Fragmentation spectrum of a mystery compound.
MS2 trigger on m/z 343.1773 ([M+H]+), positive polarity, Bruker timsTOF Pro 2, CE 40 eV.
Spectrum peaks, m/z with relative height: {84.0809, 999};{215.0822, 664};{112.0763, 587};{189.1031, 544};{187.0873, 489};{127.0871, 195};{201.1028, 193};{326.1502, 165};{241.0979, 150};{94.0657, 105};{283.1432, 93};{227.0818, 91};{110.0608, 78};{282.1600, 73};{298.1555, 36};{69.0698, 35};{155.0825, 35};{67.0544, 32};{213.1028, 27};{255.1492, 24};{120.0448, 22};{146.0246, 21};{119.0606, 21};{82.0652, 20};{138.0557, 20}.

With [M+H]+ as the ion type, we get M = 343.1773 - 1.0073 = 342.1700.
Formula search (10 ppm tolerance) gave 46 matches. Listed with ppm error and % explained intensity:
C9H24FN8O3P +2.1 ppm, 98%
C18H22N4O3 +2.4 ppm, 100%
C11H19FN10O2 +6.9 ppm, 100%
Rather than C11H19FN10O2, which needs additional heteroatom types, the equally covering C18H22N4O3 is selected (+2.4 ppm, RDBE 10).
Assigned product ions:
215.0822 C12H11N2O2+, loss of C6H12N2O
201.1028 C12H13N2O+, loss of C6H10N2O2
189.1031 C11H13N2O+, loss of C7H10N2O2
187.0873 C11H11N2O+, loss of C7H12N2O2
127.0871 C6H11N2O+, loss of C12H12N2O2
112.0763 C6H10NO+, loss of C12H13N3O2
84.0809 C5H10N+, loss of C13H13N3O3; tetrahydropyridinium (piperidine type)
Structural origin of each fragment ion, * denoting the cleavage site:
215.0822 *C(=O)Nc1ccc(-c2nc(C)c(C)o2)cc1
201.1028 *c1ccc(NC(=O)C2CCCN(*)C2)cc1
189.1031 *Nc1ccc(-c2nc(C)c(C)o2)cc1
187.0873 *Nc1ccc(-c2nc(C)c(C)o2)cc1
The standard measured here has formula C18H22N4O3 and structure c1cc(-c2nc(C)c(C)o2)ccc1NC(=O)C1CCCN(C(N)=O)C1.
